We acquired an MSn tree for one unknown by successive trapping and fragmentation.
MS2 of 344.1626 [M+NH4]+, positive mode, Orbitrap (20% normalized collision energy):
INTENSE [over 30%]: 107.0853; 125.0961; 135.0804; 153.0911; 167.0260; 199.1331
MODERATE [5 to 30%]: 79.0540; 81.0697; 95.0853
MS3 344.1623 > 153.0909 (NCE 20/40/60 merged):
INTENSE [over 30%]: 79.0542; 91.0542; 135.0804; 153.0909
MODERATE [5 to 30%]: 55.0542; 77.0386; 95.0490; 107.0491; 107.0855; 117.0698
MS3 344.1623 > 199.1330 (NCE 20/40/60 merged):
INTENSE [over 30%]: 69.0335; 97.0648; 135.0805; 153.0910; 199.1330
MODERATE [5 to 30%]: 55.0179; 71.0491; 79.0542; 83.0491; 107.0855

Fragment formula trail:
C17H27ClNO4+ -(C8H14ClNO2)-> C9H13O2+
C17H27ClNO4+ -(C6H8ClNO)-> C11H19O3+
Formula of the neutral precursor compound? C17H23ClO4. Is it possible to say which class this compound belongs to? Benzenoids > Phenol ethers. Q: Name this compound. Etomoxir. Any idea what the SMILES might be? CCOC(=O)C1(CCCCCCOc2ccc(Cl)cc2)CO1.
